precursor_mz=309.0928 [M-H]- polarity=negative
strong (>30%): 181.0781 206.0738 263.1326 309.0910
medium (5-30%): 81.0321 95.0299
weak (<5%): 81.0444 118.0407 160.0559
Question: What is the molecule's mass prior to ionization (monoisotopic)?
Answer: 310.0997
Question: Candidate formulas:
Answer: C14H16ClFN4O (+1.3 ppm), C12H20FO6P (+6.2 ppm), C15H19O5P (+9.9 ppm); 55 CHNOPSFCl formulas within 10 ppm
Question: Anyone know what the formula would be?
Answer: C14H16ClFN4O
Question: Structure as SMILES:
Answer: COC1CC(c2ncn[nH]2)N(Cc2ccc(F)cc2Cl)C1
Question: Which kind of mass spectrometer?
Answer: Bruker timsTOF Pro 2
Question: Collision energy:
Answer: 20/40/60 eV combined
Question: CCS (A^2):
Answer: 180.5
